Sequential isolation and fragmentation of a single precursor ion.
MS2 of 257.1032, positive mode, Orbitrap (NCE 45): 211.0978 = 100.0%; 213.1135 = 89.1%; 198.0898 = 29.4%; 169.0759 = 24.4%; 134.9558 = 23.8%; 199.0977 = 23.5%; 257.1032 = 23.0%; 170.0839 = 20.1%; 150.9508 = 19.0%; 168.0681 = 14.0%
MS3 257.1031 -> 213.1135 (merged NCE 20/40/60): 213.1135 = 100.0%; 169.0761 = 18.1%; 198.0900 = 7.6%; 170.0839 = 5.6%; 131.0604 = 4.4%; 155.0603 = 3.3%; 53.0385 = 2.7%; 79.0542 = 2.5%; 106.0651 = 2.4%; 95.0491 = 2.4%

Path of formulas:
C13H13N4O2+ -(CO2)-> C12H13N4+
{"adduct": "[M+H]+", "formula": "C13H12N4O2", "smiles": "Cn1ccc(-c2nc3ccccc3n2CC(=O)O)n1"}
